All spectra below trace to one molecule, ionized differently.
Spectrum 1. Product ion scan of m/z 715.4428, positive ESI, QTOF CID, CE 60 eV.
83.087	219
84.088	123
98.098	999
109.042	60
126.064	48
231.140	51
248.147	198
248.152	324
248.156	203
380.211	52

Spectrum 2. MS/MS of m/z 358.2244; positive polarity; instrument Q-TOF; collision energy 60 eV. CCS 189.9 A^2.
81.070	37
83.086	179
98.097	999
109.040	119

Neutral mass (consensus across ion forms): 357.2178 from 715.4428 as [2M+H]+; 357.2171 from 358.2244 as [M+H]+
FORMULA: C19H27N5O2
FRAGMENTS: from the [2M+H]+ precursor, 248.152 C12H18N5O+, 109.042 C5H5N2O+, 98.098 C6H12N+, 83.087 C6H11+
SMILES: Cn1cc(-c2nc(C3CCCCCN3C(=O)C3CCCCC3)no2)cn1
